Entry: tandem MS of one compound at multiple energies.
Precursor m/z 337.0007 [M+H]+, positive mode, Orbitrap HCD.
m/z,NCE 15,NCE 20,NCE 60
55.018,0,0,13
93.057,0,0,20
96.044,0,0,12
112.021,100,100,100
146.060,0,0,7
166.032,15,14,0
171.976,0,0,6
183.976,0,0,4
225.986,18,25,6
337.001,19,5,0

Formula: C14H13BrN2OS
Smiles: O=C(CCSc1ccccn1)Nc1ccc(Br)cc1
